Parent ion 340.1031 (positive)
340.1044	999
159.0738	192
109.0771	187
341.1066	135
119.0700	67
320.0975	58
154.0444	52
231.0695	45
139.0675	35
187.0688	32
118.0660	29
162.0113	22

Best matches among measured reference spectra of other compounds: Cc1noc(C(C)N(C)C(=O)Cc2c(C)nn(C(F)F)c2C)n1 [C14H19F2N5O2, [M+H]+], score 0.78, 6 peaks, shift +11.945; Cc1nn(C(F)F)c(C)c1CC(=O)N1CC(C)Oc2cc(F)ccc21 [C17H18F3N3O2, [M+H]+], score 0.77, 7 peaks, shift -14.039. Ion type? [M+H]+. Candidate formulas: C16H16ClF2N3O (+2.4 ppm), C15H16F2N3O2P (+3.0 ppm), C19H15ClFN3 (+5.8 ppm); 72 CHNOPSFCl formulas within 10 ppm. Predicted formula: C16H16ClF2N3O. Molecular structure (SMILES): Cc1nn(C(F)F)c(C)c1CC(=O)N1CCc2c(Cl)cccc21. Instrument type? Bruker timsTOF Pro 2. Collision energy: 20/40/60 eV combined. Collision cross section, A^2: 181.9.
